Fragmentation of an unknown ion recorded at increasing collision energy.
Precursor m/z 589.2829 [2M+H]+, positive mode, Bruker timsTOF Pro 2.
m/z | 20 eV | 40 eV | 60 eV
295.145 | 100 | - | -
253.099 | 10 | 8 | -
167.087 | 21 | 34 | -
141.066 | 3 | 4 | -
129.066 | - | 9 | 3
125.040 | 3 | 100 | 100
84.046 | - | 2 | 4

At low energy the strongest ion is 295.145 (C15H20FN2O3+), but at high energy 125.040 (C7H6FO+) outgrows it.
What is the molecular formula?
C15H19FN2O3
Output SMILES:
CC(C)Oc1ccc(CNC(=O)C2CCC(=O)N2)cc1F
